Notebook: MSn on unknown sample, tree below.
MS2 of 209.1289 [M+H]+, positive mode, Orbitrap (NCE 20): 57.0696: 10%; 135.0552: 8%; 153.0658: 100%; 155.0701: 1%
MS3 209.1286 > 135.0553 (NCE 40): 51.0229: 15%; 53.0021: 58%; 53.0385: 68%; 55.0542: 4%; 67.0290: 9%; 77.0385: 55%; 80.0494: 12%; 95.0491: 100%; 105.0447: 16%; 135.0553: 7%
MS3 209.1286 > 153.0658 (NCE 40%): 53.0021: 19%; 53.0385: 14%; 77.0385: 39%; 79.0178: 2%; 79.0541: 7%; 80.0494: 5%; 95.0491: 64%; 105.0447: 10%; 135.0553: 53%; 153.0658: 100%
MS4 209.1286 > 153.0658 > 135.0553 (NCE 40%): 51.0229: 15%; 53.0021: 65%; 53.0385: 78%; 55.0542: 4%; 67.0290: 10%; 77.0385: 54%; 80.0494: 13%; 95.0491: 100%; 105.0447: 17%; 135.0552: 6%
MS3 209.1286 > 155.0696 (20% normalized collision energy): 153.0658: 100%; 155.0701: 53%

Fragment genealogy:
C11H17N2O2+ -(C4H10O)-> C7H7N2O+
C11H17N2O2+ -(C4H8)-> C7H9N2O2+ -(H2O)-> C7H7N2O+
Formula: C11H16N2O2
Smiles: CC(C)(C)n1nc(C(=O)O)cc1C1CC1
